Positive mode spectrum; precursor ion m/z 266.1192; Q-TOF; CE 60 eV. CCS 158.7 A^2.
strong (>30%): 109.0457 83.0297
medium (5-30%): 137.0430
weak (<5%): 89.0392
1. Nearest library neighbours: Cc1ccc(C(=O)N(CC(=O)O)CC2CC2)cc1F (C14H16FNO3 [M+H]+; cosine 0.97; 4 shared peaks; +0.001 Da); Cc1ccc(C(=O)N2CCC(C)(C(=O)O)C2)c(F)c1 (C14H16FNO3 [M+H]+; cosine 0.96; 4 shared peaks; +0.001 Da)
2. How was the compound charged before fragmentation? [M+H]+
3. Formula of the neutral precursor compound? C14H16FNO3
4. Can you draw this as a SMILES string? Cc1ccc(C(=O)N2CCC(C)(C(=O)O)C2)cc1F
